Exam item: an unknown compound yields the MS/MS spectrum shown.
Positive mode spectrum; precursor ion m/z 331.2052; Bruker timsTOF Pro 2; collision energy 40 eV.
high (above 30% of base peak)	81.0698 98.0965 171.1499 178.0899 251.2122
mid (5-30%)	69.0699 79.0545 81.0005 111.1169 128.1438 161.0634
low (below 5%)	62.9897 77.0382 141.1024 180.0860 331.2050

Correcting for [M+H]+, the parent compound comes out at 331.2052 - 1.0073 = 330.1979 Da.
22 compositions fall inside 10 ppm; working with C16H30N2O3S (+0.6 ppm; RDBE 3).
Explaining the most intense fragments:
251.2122 C15H27N2O+, loss of CH4O2S
178.0899 C7H16NO2S+, loss of C9H15NO
171.1499 C9H19N2O+, loss of C7H12O2S
111.1169 C8H15+, loss of C8H16N2O3S
98.0965 C6H12N+, loss of C10H19NO3S
81.0698 C6H9+, loss of C10H22N2O3S
81.0005 CH5O2S+, loss of C15H26N2O
Suggested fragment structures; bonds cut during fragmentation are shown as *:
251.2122 *C1CCCC(NC(=O)NCC2CCCCC2C)C1
178.0899 *NC1CCCC(S(C)(=O)=O)C1
171.1499 *NC(=O)NCC1CCCCC1C
111.1169 *CC1CCCCC1C
The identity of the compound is C1(CNC(=O)NC2CCCC(S(C)(=O)=O)C2)CCCCC1C, formula C16H30N2O3S.
The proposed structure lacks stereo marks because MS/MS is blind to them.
